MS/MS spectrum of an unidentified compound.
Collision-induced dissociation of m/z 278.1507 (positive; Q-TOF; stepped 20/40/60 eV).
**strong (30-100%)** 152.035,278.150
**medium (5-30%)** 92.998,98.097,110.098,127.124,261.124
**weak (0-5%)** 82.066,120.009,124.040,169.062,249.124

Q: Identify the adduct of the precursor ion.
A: [M+H]+
Q: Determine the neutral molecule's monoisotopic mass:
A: 277.1426
Q: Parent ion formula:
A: C14H20N3O3+
Q: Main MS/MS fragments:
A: 152.035 C7H6NO3+, 127.124 C7H15N2+, 110.098 C7H12N+, 98.097 C6H12N+, 92.998 C5HO2+
Q: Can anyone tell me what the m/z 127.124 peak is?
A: C7H15N2+
Q: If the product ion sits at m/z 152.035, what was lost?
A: C7H14N2
Q: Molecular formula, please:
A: C14H19N3O3
Q: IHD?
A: 7
Q: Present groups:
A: amide, methoxy, secondary amine, pyridine, pyrrolidine
Q: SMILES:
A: C12(CCC1)NCCC2NC(=O)c1c[nH]c(=O)cc1OC
Q: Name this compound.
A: N-{5-azaspiro[3.4]octan-8-yl}-4-methoxy-6-oxo-1,6-dihydropyridine-3-carboxamide
